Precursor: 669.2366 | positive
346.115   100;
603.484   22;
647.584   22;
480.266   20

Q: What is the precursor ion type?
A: [2M+Na]+
Q: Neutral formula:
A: C16H16F3N3O
Q: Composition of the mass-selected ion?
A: C32H32F6N6NaO2+
Q: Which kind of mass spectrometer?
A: Bruker timsTOF Pro 2
Q: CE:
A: 60 eV
Q: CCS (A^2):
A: 234.1
